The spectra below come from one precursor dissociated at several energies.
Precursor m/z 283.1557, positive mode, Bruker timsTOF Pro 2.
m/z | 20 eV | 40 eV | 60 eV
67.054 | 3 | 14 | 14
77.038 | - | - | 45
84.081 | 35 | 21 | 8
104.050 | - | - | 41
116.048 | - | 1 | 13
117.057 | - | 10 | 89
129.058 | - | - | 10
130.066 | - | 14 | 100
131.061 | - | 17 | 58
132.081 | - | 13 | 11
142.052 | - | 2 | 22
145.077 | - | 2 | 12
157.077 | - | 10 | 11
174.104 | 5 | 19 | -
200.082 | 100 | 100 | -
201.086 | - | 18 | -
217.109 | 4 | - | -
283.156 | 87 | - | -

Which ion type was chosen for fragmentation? [M+H-CH3OH]+. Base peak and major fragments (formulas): 200.082 C11H10N3O+, 174.104 C10H12N3+, 157.077 C10H9N2+, 145.077 C9H9N2+, 142.052 C9H6N2+, 104.050 C7H6N+, 84.081 C5H10N+, 77.038 C6H5+. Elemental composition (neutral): C17H22N4O2. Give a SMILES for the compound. COC1(CNC(=O)Nc2cc(C)n(-c3ccccc3)n2)CCC1.
